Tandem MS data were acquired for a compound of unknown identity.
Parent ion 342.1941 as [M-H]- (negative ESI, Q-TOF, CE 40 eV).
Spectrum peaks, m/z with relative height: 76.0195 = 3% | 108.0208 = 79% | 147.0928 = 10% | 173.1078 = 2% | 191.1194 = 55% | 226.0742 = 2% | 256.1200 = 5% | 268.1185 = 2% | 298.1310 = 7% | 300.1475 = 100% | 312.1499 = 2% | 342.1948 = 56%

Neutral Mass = 343.2008
Fragments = 300.1475 C15H18N5O2-; 298.1310 C15H16N5O2-; 191.1194 C11H15N2O-; 147.0928 C9H11N2-; 108.0208 C4H2N3O-
Formula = C18H25N5O2
Rdbe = 9
Groups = amide; aniline nitrogen; pyridine; morpholine; pyrazole
Smiles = CC1CN(c2ccc(C(=O)Nc3ccnn3C(C)C)cn2)CC(C)O1
